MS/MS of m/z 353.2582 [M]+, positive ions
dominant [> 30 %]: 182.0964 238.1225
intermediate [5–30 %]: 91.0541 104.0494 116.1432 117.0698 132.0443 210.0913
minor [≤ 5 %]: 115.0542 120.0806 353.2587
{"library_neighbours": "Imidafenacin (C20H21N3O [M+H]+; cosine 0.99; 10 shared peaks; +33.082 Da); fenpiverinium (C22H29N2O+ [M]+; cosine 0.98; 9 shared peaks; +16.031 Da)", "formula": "C23H33N2O+", "precursor_ion": "C23H33N2O+", "fragments": "238.1225 C16H16NO+; 182.0964 C13H12N+; 116.1432 C7H18N+", "class": "Benzene and substituted derivatives / Diphenylmethanes", "smiles": "CC(C)[N+](C)(CCC(C(N)=O)(c1ccccc1)c1ccccc1)C(C)C", "name": "isopropamide", "instrument": "Orbitrap ID-X", "collision_energy": "merged NCE 20/30/60"}
